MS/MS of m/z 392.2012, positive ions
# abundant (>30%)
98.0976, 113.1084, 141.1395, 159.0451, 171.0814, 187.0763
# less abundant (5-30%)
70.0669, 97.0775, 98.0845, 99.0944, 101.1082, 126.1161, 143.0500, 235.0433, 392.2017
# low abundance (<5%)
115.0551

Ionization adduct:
[M+H]+
Neutral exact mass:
391.1930
Give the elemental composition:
C20H29N3O3S
Assigned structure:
CCOc1ccc(S(=O)(=O)NC(C)CN2CCN(C)CC2)c2ccccc12
Assigned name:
4-ethoxy-N-[1-(4-methylpiperazin-1-yl)propan-2-yl]naphthalene-1-sulfonamide
Instrument:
Bruker timsTOF Pro 2
CE:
40 eV
CCS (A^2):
195.1
